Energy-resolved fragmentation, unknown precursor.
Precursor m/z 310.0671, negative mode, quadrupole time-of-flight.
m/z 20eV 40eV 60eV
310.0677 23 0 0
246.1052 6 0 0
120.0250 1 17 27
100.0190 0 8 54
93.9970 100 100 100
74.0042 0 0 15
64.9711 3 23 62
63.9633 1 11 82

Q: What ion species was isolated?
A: [M-H]-
Q: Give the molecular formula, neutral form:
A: C13H14FN3O3S
Q: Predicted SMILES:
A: CNS(=O)(=O)C1CCN(C(=O)c2ccc(F)c(C#N)c2)C1
Q: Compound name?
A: 1-(3-cyano-4-fluorobenzoyl)-N-methylpyrrolidine-3-sulfonamide
